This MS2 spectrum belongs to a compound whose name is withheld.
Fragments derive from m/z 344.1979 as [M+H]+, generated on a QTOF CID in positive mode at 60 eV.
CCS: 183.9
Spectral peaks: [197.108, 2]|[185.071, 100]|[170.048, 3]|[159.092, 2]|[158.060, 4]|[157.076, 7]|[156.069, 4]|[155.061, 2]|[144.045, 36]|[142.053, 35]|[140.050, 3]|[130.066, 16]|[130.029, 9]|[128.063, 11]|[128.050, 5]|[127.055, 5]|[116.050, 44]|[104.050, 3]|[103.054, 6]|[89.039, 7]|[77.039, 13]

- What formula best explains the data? C19H25N3O3
- SMILES: COCC1CN(C(=O)c2cn(C)nc2-c2ccccc2)CC(C)(C)O1
- Structure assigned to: 6-(methoxymethyl)-2,2-dimethyl-4-(1-methyl-3-phenyl-1H-pyrazole-4-carbonyl)morpholine
